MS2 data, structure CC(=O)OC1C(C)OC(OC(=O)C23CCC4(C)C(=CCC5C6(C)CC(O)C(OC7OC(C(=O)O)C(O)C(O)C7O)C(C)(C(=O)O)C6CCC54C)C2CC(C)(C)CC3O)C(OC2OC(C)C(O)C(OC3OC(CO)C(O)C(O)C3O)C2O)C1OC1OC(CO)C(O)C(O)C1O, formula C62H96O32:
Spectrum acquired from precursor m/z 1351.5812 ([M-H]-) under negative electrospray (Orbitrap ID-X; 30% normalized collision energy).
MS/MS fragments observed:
> 59.014 6 [C2H3O2-]
> 71.013 13 [C3H3O2-]
> 72.993 13 [C2HO3-]
> 85.029 7 [C4H5O2-]
> 89.024 6 [C3H5O3-]
> 101.024 10 [C4H5O3-]
> 103.004 10 [C3H3O4-]
> 113.024 24 [C5H5O3-]
> 131.035 9 [C5H7O4-]
> 193.035 100 [C6H9O7-]
